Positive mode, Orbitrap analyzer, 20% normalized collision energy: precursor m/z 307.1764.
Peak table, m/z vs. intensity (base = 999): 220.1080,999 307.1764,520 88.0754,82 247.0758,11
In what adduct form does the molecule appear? [M+H]+. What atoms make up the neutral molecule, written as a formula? C15H22N4O3. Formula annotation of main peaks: 220.1080 C11H14N3O2+; 88.0754 C4H10NO+. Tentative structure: Cc1nc(N2CCOCC2)ccc1NC(=O)N1CC(CO)C1.
